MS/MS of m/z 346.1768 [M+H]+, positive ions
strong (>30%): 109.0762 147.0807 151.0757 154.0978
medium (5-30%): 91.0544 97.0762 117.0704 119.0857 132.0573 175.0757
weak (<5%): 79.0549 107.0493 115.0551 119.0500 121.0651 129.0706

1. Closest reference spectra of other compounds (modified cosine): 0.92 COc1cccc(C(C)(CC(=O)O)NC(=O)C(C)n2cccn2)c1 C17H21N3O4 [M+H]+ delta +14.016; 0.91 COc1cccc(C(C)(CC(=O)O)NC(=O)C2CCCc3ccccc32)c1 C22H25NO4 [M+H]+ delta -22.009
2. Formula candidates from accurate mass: C9H25FN7O4P (+1.6 ppm), C18H23N3O4 (+1.9 ppm), C13H29F2N3OS2 (-7.2 ppm), C17H26F2NO2P (+7.5 ppm); 47 CHNOPSFCl formulas within 10 ppm
3. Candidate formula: C18H23N3O4
4. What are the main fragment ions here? 175.0757 C11H11O2+; 154.0978 C7H12N3O+; 151.0757 C9H11O2+; 147.0807 C10H11O+; 132.0573 C7H6N3+; 117.0704 C9H9+; 109.0762 C6H9N2+; 91.0544 C7H7+
5. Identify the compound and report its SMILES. C(C)(CC(=O)O)(NC(=O)Cn1nc(C)cc1C)c1cccc(OC)c1
6. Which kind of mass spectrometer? Bruker timsTOF Pro 2
7. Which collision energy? 40 eV
8. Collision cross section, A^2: 184.1
